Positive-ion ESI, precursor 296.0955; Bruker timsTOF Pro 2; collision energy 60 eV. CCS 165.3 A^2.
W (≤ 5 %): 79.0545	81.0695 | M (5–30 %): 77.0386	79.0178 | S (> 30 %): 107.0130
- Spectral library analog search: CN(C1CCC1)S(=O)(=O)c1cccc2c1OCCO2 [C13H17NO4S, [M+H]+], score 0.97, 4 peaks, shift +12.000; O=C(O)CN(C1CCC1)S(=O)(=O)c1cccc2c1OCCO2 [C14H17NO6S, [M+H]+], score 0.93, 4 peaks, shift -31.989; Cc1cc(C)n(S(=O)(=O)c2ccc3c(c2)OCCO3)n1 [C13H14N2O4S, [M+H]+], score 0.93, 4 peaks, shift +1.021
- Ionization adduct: [M+H-H2O]+
- Possible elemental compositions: C10H15F4N5S (+1.1 ppm), C14H19NO5S (+1.3 ppm), C7H16F5N5OS (-2.5 ppm), C7H14ClF2N9O (+3.2 ppm), C14H20ClN3OS (-8.9 ppm); 46 CHNOPSFCl formulas within 10 ppm
- MolecularFormula: C14H19NO5S
- Fragment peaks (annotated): 107.0130 C6H3O2+; 79.0545 C6H7+; 79.0178 C5H3O+; 77.0386 C6H5+
- Substructure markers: 77.0386 = phenyl
- Compound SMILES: O=S(=O)(NCC1CCCC1O)c1cccc2c1OCCO2
